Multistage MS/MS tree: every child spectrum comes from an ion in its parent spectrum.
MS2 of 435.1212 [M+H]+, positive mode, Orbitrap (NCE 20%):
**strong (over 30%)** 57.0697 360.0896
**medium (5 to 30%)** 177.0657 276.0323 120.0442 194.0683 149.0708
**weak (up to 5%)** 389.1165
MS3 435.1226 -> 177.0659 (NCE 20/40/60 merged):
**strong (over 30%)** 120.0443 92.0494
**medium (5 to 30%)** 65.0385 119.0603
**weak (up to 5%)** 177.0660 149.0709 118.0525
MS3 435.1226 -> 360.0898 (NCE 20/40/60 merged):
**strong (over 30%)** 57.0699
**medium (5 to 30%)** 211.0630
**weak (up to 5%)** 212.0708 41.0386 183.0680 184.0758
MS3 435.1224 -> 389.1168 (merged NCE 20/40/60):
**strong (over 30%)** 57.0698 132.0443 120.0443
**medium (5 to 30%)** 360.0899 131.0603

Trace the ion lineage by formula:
C20H23N2O7S+ -(C11H14O5S)-> C9H9N2O2+
C20H23N2O7S+ -(C2H5NO2)-> C18H18NO5S+
C20H23N2O7S+ -(CH2O2)-> C19H21N2O5S+
Question: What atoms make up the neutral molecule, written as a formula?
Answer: C20H22N2O7S
Question: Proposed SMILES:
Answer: N(CC(=O)O)C(=O)c1ccccc1NS(=O)(=O)c1ccc(OC(=O)C(C)(C)C)cc1
Question: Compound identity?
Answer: Sivelestat
